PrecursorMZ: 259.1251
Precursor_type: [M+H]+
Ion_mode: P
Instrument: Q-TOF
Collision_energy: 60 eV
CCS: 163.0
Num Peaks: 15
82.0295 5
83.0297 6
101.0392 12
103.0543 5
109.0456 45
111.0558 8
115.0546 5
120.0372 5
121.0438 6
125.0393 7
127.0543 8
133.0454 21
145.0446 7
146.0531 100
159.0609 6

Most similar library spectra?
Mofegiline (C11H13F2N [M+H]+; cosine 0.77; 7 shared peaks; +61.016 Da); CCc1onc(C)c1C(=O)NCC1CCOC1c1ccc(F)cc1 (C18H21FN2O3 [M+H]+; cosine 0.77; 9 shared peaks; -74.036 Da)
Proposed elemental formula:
C15H15FN2O
Annotate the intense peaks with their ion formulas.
146.0531 C10H7F+; 133.0454 C9H6F+; 127.0543 C10H7+; 111.0558 C5H7N2O+; 109.0456 C7H6F+
Structure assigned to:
4-(4-fluorophenyl)-N-(prop-2-yn-1-yl)-1,2,3,6-tetrahydropyridine-1-carboxamide
Propose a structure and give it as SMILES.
C#CCNC(=O)N1CC=C(c2ccc(F)cc2)CC1
